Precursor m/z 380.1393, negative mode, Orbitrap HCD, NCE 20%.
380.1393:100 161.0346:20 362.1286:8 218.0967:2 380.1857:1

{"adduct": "[M-H]-", "formula": "C24H19N3O2", "fragments": "362.1286 C24H16N3O-, 161.0346 C8H5N2O2-", "smiles": "O=C(Nc1ccccc1C(N)=O)c1cc(-c2ccc(C)cc2)nc2ccccc12"}
